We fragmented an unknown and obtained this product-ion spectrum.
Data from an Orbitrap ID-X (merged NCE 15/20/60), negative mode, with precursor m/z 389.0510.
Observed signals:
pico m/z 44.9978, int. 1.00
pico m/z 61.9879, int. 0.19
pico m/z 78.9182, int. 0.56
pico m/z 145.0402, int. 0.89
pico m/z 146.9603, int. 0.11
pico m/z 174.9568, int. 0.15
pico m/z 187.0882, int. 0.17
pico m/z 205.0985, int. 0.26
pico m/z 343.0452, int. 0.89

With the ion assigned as [M+HCOO]-, the free molecule has mass 389.0510 - 44.9982 = 344.0528.
Allowing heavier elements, C17H17BrN2O fits at +1.1 ppm (RDBE 10).
Can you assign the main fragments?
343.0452 C17H16BrN2O-, loss of formic acid from the adduct (CH2O2)
187.0882 C11H11N2O-, loss of C7H7BrO2
145.0402 C8H5N2O-, loss of C10H13BrO2
Fragmentation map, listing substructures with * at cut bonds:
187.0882 *C1Nc2ccccc2C(=O)N1CCC
145.0402 *C1Nc2ccccc2C(=O)N1*
Verdict: 2-(4-bromophenyl)-3-propyl-2,3-dihydroquinazolin-4(1H)-one, formula C17H17BrN2O, SMILES c1cc(Br)ccc1C1Nc2ccccc2C(=O)N1CCC.
